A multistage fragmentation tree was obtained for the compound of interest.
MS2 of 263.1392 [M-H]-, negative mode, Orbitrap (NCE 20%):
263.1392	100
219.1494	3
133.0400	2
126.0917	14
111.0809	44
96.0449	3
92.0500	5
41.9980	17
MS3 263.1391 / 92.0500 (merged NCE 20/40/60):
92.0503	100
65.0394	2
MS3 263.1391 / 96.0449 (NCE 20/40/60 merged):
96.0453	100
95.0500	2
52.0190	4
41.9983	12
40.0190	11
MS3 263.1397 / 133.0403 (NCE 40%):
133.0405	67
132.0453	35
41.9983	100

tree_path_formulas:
C14H19N2O3-, minus C8H13NO3 gives C6H6N-
C14H19N2O3-, minus C9H13NO2 gives C5H6NO-
1. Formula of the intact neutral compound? C14H20N2O3
2. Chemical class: Benzene and substituted derivatives
3. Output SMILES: O=C(CCCCCCC(=O)Nc1ccccc1)NO
4. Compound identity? Vorinostat
5. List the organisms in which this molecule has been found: Humicola fuscoatra
